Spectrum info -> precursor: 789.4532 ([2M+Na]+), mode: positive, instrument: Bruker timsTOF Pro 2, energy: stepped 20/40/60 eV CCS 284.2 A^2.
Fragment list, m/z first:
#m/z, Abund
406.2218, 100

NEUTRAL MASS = 383.2321
FORMULA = C21H29N5O2
PRECURSOR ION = C42H58N10NaO4+
FRAGMENTS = 406.2218 C21H29N5NaO2+
